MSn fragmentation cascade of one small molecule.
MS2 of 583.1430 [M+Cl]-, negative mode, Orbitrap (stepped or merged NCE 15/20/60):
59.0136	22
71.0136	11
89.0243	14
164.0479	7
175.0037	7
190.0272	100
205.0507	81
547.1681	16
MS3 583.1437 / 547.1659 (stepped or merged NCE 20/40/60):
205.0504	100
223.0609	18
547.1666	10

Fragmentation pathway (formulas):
C23H32ClO15-, minus ClH gives C23H31O15-
- Which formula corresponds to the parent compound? C23H32O15
- What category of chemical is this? Phenylpropanoids and polyketides > Cinnamic acids and derivatives > Hydroxycinnamic acids and derivatives
- What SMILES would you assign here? COc1cc(C=CC(=O)OC2C(O)C(CO)OC2(CO)OC2OC(CO)C(O)C(O)C2O)cc(OC)c1O
- What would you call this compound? Sibiricose A6
